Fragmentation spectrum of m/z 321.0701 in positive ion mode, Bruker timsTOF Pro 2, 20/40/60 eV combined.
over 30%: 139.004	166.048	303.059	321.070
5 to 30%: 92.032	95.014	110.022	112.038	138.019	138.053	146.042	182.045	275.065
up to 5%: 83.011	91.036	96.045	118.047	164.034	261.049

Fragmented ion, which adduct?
[M+H]+
Anyone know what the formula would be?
C12H11F3N2O5
Predicted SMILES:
O=C(O)c1ccc(C(=O)NC2CCN(CC(F)(F)F)C2=O)o1
Give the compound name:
5-{[2-oxo-1-(2,2,2-trifluoroethyl)pyrrolidin-3-yl]carbamoyl}furan-2-carboxylic acid
